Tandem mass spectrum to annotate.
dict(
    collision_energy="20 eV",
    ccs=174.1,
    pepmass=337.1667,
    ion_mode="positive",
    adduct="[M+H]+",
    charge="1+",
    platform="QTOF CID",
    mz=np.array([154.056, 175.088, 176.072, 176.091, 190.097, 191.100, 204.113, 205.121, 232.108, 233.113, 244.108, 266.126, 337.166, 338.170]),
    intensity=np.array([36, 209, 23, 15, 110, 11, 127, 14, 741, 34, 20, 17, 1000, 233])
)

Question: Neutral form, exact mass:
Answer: 336.1586
Question: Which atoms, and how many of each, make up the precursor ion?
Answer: C19H21N4O2+
Question: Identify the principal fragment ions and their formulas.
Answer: 232.108 C12H14N3O2+; 204.113 C11H14N3O+; 190.097 C10H12N3O+
Question: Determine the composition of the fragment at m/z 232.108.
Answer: C12H14N3O2+
Question: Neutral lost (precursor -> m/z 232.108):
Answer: C7H7N
Question: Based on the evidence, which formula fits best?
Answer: C19H20N4O2
Question: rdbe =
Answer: 12
Question: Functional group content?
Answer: aniline nitrogen; benzene ring; pyridine
Question: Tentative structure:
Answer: Cc1cc(=O)c(-c2noc(CCNc3ccccc3)n2)c2n1CCC2
Question: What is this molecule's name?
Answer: 5-methyl-8-{5-[2-(phenylamino)ethyl]-1,2,4-oxadiazol-3-yl}-1,2,3,7-tetrahydroindolizin-7-one
